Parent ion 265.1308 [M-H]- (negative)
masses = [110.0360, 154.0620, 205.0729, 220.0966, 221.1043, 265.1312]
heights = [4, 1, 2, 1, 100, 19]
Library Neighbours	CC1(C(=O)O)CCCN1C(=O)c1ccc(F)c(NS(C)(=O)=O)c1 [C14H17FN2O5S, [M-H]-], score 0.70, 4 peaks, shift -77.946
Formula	C12H18N4O3
Smiles	CC1NC(=O)CCC1Nc1cncc(OCCO)n1
Instrument	Bruker timsTOF Pro 2
Collision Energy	20 eV
Ccs	160.7
